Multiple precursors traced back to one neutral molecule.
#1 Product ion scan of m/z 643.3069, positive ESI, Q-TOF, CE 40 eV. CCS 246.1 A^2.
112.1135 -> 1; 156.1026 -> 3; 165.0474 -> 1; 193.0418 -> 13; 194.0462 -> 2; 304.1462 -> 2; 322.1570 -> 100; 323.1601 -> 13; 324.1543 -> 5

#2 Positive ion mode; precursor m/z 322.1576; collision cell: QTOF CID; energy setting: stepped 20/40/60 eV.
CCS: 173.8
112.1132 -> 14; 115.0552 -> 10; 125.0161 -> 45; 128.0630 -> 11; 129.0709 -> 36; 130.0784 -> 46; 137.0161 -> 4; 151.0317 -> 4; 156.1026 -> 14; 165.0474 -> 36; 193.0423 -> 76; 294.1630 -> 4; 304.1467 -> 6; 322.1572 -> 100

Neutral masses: 321.1498 from 643.3069 as [2M+H]+, 321.1503 from 322.1576 as [M+H]+.
Question: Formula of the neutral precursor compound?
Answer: C18H24ClNO2
Question: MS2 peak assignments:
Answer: from the [M+H]+ precursor, 193.0423 C11H10ClO+; 165.0474 C10H10Cl+; 130.0784 C10H10+; 129.0709 C10H9+; 125.0161 C7H6Cl+
Question: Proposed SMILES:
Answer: CC(O)C1CCN(C(=O)C2(Cc3cccc(Cl)c3)CC2)CC1
